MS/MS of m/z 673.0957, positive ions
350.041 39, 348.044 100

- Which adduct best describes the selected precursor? [2M+Na]+
- Based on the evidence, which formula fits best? C15H16ClNO3S
- Instrument: Bruker timsTOF Pro 2
- CE: 20 eV
- Collision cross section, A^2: 248.4
